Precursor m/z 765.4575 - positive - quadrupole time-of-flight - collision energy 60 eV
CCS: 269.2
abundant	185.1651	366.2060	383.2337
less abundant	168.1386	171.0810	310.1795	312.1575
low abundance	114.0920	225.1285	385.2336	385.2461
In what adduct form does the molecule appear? [2M+H]+. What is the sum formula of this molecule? C23H30N2O3. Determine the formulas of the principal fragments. 383.2337 C23H31N2O3+; 366.2060 C23H28NO3+; 185.1651 C10H21N2O+; 171.0810 C12H11O+; 168.1386 C10H18NO+. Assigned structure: COc1ccc2cccc(CC(=O)N3CCC(C4CC(N)CCO4)CC3)c2c1.
